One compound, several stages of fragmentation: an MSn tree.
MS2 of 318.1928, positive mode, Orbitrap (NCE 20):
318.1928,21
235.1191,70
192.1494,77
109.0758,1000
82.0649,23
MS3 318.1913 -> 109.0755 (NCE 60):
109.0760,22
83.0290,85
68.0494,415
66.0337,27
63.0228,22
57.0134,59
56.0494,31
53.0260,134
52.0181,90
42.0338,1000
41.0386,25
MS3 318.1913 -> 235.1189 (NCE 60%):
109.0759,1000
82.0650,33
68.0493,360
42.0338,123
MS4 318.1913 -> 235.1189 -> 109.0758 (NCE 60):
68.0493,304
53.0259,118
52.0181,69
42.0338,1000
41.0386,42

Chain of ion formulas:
C16H24N5O2+ -(C10H15N3O2)-> C6H9N2+
Ionization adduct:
[M+H]+
What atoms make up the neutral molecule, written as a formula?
C16H23N5O2
State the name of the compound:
2-({1-[(1,3-dimethyl-1H-pyrazol-4-yl)methyl]piperidin-4-yl}oxy)-5-methoxypyrimidine
SMILES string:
C1CC(Oc2ncc(OC)cn2)CCN1Cc1cn(C)nc1C
